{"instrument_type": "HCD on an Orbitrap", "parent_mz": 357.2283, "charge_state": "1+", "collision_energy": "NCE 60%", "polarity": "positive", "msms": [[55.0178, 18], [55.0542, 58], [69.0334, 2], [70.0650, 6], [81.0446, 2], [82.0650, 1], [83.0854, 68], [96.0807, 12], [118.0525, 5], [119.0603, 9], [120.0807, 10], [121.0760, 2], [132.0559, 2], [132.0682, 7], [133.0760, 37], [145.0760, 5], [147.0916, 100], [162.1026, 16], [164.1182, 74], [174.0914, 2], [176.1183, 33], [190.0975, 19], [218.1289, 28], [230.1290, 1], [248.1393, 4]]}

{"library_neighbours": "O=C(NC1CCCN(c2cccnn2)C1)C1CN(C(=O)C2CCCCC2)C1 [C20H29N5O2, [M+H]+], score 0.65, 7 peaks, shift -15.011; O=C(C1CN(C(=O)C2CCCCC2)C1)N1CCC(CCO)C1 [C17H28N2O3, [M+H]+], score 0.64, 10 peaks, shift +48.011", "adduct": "[M+H]+", "formula": "C20H28N4O2", "fragments": "164.1182 C9H14N3+, 147.0916 C9H11N2+, 133.0760 C8H9N2+, 83.0854 C6H11+, 55.0542 C4H7+", "smiles": "c1(C2CCN(C(=O)C3CN(C(=O)C4CCCCC4)C3)CC2)ccncn1"}
